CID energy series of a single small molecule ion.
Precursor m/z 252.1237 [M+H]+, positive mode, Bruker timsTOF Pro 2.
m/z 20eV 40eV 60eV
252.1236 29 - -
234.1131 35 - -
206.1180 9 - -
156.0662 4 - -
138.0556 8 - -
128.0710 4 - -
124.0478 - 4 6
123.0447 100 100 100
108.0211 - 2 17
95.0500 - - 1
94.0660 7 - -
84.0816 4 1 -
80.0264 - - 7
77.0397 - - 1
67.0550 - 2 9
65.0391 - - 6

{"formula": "C13H17NO4", "smiles": "C1CCC(C(=O)O)CN1C(=O)c1ccc(CC)o1", "name": "1-(5-ethylfuran-2-carbonyl)piperidine-3-carboxylic acid"}
